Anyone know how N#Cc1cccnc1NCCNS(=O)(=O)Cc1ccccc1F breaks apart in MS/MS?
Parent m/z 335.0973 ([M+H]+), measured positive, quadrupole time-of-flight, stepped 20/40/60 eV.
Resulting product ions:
strong (>30%): 109.0453 [C7H6F+]
medium (5-30%): 335.0980 [C15H16FN4O2S+] 146.0721 83.0293
weak (<5%): 271.1365 254.1094
